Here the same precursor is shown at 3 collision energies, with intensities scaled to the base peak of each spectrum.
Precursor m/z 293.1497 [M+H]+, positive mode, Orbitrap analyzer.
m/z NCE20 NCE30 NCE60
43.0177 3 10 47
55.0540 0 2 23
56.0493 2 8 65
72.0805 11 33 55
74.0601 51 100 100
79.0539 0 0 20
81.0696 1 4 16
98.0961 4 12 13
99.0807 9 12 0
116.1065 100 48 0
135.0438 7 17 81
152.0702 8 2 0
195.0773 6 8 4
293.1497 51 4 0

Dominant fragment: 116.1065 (C6H14NO+) at low energy, 74.0601 (C3H8NO+) at high energy.
fragments	135.0438 C8H7O2+; 116.1065 C6H14NO+; 99.0807 C6H11O+; 98.0961 C6H12N+; 81.0696 C6H9+; 79.0539 C6H7+; 74.0601 C3H8NO+; 72.0805 C4H10N+
formula	C15H20N2O4
smiles	CC1CC(NC(=O)NCc2cccc(C(=O)O)c2)C(C)O1
